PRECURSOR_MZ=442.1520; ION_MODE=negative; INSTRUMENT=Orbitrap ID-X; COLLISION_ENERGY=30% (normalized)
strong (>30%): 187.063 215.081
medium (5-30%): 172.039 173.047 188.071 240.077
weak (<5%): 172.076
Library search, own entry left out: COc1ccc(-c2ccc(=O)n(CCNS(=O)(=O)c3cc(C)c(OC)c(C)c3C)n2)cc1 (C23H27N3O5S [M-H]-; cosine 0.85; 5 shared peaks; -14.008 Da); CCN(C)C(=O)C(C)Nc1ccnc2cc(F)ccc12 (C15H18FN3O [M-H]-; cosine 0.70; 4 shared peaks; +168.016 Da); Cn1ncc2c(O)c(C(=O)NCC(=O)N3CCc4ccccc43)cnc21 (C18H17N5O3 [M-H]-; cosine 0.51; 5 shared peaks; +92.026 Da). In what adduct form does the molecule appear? [M-H]-. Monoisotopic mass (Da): 443.1594. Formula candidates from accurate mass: C24H21N5O4 (-0.2 ppm), C16H28ClF6N3S (-0.9 ppm), C19H22ClN9O2 (+1.8 ppm), C19H24F3N5O2S (-2.3 ppm), C14H27F6N5S2 (-4.4 ppm); 98 CHNOPSFCl formulas within 5 ppm. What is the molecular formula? C24H21N5O4. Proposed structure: COc1ccccc1-c1ccc(=O)n(CC(=O)Nc2ccccc2-c2ccc(=O)n(C)n2)n1.
